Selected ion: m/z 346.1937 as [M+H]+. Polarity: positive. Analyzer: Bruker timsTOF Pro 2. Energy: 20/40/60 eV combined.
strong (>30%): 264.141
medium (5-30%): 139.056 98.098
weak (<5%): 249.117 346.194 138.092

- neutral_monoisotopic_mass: 345.1853
- Write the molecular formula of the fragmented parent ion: C19H25FN3O2+
- Key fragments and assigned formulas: 264.141 C15H19FNO2+, 139.056 C8H8FO+, 98.098 C6H12N+
- Assignment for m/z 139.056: C8H8FO+
- Going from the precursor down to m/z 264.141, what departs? C4H6N2
- Top-ranked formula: C19H24FN3O2
- What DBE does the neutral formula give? 9
- Anyone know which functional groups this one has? amide, methoxy, benzene ring, piperidine, pyrazole, aryl fluoride
- In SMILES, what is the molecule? COc1ccc(CC(=O)N2CCCCC2Cn2cc(C)cn2)cc1F
